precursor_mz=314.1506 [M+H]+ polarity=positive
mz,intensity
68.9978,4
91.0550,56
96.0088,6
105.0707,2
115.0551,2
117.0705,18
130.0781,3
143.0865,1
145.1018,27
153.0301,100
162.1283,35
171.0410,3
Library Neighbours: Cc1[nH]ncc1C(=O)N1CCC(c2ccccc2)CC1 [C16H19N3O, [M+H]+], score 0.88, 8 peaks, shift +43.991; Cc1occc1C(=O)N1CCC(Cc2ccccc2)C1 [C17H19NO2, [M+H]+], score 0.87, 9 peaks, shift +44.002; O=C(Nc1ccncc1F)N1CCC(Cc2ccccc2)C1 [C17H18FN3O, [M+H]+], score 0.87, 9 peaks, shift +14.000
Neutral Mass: 313.1426
Candidate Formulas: C17H19N3O3 (+2.2 ppm), C14H23N3O3S (-8.6 ppm), C15H18F3N3O (+10.0 ppm); 35 CHNOPSFCl formulas within 10 ppm
Formula: C17H19N3O3
Smiles: Cn1c(=O)[nH]cc(C(=O)N2CCCC2Cc2ccccc2)c1=O
Instrument: Bruker timsTOF Pro 2
Collision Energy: 40 eV
Ccs: 166.8
